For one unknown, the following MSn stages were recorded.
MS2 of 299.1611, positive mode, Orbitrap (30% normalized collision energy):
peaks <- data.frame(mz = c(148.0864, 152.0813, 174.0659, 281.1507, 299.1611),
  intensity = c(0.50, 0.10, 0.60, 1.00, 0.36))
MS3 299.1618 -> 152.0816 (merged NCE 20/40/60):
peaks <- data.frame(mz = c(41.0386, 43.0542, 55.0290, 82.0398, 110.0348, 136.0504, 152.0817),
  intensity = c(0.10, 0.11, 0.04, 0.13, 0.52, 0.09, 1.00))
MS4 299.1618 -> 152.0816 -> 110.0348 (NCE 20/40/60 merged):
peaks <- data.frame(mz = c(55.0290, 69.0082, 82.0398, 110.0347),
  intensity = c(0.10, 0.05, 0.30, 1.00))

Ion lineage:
C15H19N6O+ -(C8H9N3)-> C7H10N3O+ -(C3H6)-> C4H4N3O+
ADDUCT: [M+H]+
FORMULA: C15H18N6O
SMILES: c1(C(C)C)cc(NC(=O)c2cnc3c(c2)c(C)nn3C)n[nH]1
